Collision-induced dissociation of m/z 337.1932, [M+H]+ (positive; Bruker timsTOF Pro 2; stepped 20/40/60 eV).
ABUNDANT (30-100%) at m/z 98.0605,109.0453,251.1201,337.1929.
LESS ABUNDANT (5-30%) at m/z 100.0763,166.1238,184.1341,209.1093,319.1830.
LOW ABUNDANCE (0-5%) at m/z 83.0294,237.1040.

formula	C18H25FN2O3
smiles	O=C(CN1CCOCC1C1CCCC1O)NCc1ccc(F)cc1
